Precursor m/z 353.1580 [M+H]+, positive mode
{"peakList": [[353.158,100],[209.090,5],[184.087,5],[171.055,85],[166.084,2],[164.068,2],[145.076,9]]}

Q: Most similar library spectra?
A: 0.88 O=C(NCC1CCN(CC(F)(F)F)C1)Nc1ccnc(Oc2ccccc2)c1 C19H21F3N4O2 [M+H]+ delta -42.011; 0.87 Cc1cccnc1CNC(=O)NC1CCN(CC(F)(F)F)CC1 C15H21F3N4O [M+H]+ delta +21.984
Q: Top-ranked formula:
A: C17H19F3N4O
Q: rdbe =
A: 9
Q: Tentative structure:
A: O=C(NCC1CCN(CC(F)(F)F)C1)c1cncn1-c1ccccc1
Q: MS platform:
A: Orbitrap ID-X
Q: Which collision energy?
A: NCE 20%
